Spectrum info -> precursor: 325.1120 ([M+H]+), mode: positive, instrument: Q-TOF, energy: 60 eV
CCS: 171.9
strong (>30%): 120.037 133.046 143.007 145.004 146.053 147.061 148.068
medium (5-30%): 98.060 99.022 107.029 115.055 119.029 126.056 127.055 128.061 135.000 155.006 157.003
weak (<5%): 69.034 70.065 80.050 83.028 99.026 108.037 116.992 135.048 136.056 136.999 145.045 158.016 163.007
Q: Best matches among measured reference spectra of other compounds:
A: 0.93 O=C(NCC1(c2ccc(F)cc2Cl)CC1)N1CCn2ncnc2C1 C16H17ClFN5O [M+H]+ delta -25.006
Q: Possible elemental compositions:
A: C16H18ClFN2O2 (+2.0 ppm), C14H14F2N4O3 (+4.1 ppm), C13H24O5S2 (-5.5 ppm), C8H19F3N4O4S (-9.8 ppm); 62 CHNOPSFCl formulas within 10 ppm
Q: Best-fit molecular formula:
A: C16H18ClFN2O2
Q: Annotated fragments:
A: 155.006 C8H5ClF+, 148.068 C10H9F+, 147.061 C10H8F+, 146.053 C10H7F+, 143.007 C7H5ClF+, 133.046 C9H6F+, 127.055 C10H7+, 120.037 C8H5F+
Q: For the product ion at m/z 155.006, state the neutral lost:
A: C8H14N2O2
Q: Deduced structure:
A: O=C1CC(C(=O)NCC2(c3ccc(F)cc3Cl)CC2)CCN1
Q: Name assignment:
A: N-{[1-(2-chloro-4-fluorophenyl)cyclopropyl]methyl}-2-oxopiperidine-4-carboxamide
